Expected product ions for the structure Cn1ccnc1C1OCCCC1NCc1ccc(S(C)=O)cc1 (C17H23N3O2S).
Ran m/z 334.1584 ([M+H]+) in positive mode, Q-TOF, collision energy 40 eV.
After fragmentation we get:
abundant [over 30%]: 165.1030
less abundant [5 to 30%]: 95.0607, 138.0139, 96.0681, 107.0496, 319.1351, 137.0715, 97.0761
